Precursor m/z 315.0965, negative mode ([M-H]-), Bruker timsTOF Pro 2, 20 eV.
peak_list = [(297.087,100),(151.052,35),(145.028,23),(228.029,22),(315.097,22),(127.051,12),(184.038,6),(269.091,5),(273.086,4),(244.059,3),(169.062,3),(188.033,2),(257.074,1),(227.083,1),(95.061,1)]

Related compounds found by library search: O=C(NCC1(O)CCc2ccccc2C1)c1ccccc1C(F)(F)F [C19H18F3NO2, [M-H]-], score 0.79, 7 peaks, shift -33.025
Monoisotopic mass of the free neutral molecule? 316.1035
Empirical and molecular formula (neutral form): C14H15F3N2O3
Peak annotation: 297.087 C14H12F3N2O2-, 151.052 C7H7N2O2-, 145.028 C7H4F3-
Library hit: N-[2-(3-hydroxy-3-methylazetidin-1-yl)-2-oxoethyl]-2-(trifluoromethyl)benzamide
Inferred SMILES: N1(C(=O)CNC(=O)c2ccccc2C(F)(F)F)CC(C)(O)C1
